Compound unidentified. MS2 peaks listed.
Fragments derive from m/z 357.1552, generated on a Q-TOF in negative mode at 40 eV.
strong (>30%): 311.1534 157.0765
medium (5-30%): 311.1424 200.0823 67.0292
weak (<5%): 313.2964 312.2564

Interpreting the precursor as [M+HCOO]- gives M = 357.1552 - 44.9982, i.e. 312.1570 Da.
Of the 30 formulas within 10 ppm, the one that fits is C17H20N4O2 (-5.2 ppm, RDBE 10).
Breaking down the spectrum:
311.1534 C17H19N4O2-, loss of formic acid from the adduct (CH2O2)
200.0823 C11H10N3O-, loss of C7H11NO3
157.0765 C10H9N2-, loss of C8H12N2O4
67.0292 C3H3N2-, loss of C15H18N2O4
Substructure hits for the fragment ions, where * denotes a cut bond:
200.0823 *NC(=O)c1ccc(Cn2ccnc2)cc1
157.0765 *c1ccc(Cn2ccnc2)cc1
67.0292 *n1ccnc1
We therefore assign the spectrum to CC1NC(=O)CCC1NC(=O)c1ccc(Cn2ccnc2)cc1, a compound of formula C17H20N4O2.
